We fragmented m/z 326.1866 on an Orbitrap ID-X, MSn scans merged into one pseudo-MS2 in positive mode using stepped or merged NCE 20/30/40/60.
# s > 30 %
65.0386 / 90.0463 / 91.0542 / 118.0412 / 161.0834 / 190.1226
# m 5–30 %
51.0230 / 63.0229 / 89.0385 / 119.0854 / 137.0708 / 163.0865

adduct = [M+H]+
formula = C19H23N3O2
fragments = 190.1226 C12H16NO+, 161.0834 C10H11NO+, 118.0412 C8H6O+, 91.0542 C7H7+, 90.0463 C7H6+
diagnostic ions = 91.0542 = benzyl/tropylium
smiles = CCC(C(=O)NCCn1cnc(C2CC2)cc1=O)c1ccccc1
